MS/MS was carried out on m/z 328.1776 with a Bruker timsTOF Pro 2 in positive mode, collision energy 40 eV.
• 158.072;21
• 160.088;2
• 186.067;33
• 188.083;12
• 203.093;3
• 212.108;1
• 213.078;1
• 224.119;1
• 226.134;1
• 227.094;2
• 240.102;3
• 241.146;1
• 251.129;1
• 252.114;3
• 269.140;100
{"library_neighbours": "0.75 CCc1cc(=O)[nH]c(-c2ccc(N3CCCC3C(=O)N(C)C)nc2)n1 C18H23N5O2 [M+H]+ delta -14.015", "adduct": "[M+H]+", "candidate_formulas": "C9H23ClFN9O (+1.6 ppm), C17H21N5O2 (+2.4 ppm), C16H25NO6 (+6.5 ppm); 31 CHNOPSFCl formulas within 10 ppm", "formula": "C17H21N5O2", "precursor_ion": "C17H22N5O2+", "fragments": "269.140 C15H17N4O+; 203.093 C10H11N4O+; 188.083 C10H10N3O+; 186.067 C10H8N3O+; 158.072 C9H8N3+", "smiles": "CNC(=O)C1(NC(=O)c2cncc(-c3cnn(C)c3)c2)CCCC1"}
